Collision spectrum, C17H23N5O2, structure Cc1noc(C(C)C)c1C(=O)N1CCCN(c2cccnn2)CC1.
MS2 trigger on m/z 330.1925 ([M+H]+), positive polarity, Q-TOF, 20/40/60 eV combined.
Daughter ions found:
strong (>30%): 330.191 [C17H24N5O2+]
medium (5-30%): 162.093 245.129 152.068 300.176
CCS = 173.8
